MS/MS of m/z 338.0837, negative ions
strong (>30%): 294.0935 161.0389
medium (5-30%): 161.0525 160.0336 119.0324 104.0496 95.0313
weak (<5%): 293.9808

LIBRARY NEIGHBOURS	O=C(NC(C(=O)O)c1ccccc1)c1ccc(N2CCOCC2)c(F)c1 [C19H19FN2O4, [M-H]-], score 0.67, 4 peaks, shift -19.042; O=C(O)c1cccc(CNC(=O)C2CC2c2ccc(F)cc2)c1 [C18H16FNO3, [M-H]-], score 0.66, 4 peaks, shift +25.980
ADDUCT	[M-H]-
CANDIDATE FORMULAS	C11H16ClF2N5O3 (0.0 ppm), C19H14FNO4 (+0.9 ppm), C14H18ClN5OS (-3.2 ppm), C9H16Cl2FN9 (+5.9 ppm), C12H19FNO7P (+7.8 ppm); 84 CHNOPSFCl formulas within 10 ppm
FORMULA	C19H14FNO4
FRAGMENTS	294.0935 C18H13FNO2-; 160.0336 C10H5FO-; 104.0496 C7H6N-; 95.0313 C6H4F-
GROUPS	carboxylic acid, amide, benzene ring, furan, aryl fluoride
SMILES	O=C(NC(C(=O)O)c1ccccc1)c1ccc(-c2ccc(F)cc2)o1
INSTRUMENT	Bruker timsTOF Pro 2
COLLISION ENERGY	20/40/60 eV combined
CCS	255.0
